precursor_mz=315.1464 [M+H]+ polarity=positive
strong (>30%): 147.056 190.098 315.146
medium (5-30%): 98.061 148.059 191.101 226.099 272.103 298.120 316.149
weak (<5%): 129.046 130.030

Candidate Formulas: C8H20ClFN8O2 (+3.0 ppm), C16H18N4O3 (+3.9 ppm), C14H20F2N4S (+4.6 ppm), C11H24F2N4S2 (-6.1 ppm), C9H15FN10O2 (+8.8 ppm); 40 CHNOPSFCl formulas within 10 ppm
Formula: C16H18N4O3
Fragments: 298.120 C16H16N3O3+; 272.103 C14H14N3O3+; 190.098 C10H12N3O+; 147.056 C8H7N2O+; 98.061 C5H8NO+
Smiles: c1(CN(C)C(=O)C2CC(=O)N(C)C2)nc2ccccc2c(=O)[nH]1
Instrument: Bruker timsTOF Pro 2
Collision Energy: 20/40/60 eV combined
